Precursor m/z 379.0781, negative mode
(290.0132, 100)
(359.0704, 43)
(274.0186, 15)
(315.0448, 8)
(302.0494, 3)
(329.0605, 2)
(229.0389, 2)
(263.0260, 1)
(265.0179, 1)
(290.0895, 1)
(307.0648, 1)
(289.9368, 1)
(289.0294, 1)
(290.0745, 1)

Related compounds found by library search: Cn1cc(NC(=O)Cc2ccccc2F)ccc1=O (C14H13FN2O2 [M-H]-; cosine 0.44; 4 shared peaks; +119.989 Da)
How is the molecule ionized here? [M-H]-
Possible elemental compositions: C18H13FN6OS (-0.5 ppm), C17H15ClF2N4O2 (+0.6 ppm), C16H19ClF2O6 (+4.1 ppm); 88 CHNOPSFCl formulas within 5 ppm
Molecular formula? C18H13FN6OS
What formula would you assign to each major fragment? 359.0704 C18H11N6OS-; 315.0448 C16H7N6S-; 274.0186 C14H4N5S-
Parent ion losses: FH (hydrogen fluoride) to 359.0704
What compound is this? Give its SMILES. N#Cc1ccc(-c2c(-c3ncn[nH]3)sc(N3CCOCC3)c2C#N)c(F)c1
Instrument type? Orbitrap ID-X
Collision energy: NCE 20%
